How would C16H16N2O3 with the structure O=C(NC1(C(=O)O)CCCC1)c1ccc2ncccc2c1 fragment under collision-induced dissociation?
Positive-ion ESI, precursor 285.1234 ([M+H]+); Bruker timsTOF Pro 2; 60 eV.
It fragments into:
129.058 100
130.065 49
173.072 29
128.050 26
155.061 8
103.054 7
102.047 7
156.081 4
CCS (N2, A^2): 172.8
